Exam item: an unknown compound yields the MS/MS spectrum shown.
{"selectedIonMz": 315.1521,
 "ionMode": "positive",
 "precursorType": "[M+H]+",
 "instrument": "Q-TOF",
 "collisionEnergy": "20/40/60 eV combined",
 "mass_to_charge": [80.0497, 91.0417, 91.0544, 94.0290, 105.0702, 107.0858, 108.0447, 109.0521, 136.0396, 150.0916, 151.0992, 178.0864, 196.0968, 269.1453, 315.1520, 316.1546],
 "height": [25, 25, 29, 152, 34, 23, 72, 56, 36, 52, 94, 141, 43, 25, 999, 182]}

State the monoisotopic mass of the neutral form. 314.1442
Identify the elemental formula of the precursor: C15H21F2N2O3+
Assign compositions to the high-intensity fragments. 178.0864 C10H12NO2+; 151.0992 C9H13NO+; 109.0521 C6H7NO+; 108.0447 C6H6NO+; 94.0290 C5H4NO+
Identify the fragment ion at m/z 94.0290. C5H4NO+
Anyone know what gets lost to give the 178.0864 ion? C5H9F2NO
Give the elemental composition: C15H20F2N2O3
DBE: 6
Does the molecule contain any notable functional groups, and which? amide, phenol, alcohol, pyridine, pyrrolidine
Proposed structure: CC(C)Cc1cc(C(=O)N2CC(F)(F)CC2CO)cc(O)n1
